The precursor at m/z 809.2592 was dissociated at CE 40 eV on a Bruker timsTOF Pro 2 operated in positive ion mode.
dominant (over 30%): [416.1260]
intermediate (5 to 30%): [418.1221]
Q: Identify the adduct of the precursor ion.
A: [2M+Na]+
Q: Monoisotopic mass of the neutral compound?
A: 393.1358
Q: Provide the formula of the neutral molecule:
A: C18H23N3O5S
